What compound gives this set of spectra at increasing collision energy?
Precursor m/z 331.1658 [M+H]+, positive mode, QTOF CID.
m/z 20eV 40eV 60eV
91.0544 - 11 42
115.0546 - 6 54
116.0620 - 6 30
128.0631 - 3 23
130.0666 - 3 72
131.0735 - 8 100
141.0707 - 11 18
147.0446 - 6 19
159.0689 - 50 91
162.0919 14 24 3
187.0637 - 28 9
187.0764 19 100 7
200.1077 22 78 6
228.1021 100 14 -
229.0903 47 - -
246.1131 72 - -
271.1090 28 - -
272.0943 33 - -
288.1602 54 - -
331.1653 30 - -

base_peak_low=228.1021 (C14H14NO2+); base_peak_high=131.0735 (C9H9N+)
Q: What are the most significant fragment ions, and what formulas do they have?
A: 288.1602 C17H22NO3+; 272.0943 C15H14NO4+; 271.1090 C15H15N2O3+; 246.1131 C14H16NO3+; 228.1021 C14H14NO2+; 200.1077 C13H14NO+; 187.0637 C11H9NO2+; 162.0919 C10H12NO+
Q: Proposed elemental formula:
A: C18H22N2O4
Q: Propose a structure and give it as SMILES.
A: C=CCOc1ccc(C2NC(=O)NC(C)=C2C(=O)OC(C)C)cc1
